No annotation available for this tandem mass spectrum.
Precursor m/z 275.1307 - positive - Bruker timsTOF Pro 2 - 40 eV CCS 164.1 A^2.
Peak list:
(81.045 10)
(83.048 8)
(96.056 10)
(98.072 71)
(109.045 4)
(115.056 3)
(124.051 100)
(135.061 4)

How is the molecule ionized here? [M+H]+
PRECURSOR_FORMULA: C14H16FN4O+
Major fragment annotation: 135.061 C9H8F+, 124.051 C5H6N3O+, 109.045 C7H6F+, 98.072 C4H8N3+, 96.056 C4H6N3+, 81.045 C4H5N2+
What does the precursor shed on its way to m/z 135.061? C5H8N4O
Q: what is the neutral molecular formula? C14H15FN4O
What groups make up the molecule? urea, benzene ring, pyrazole, aryl fluoride
Tentative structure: Cn1nccc1NC(=O)NC1CC1c1ccc(F)cc1
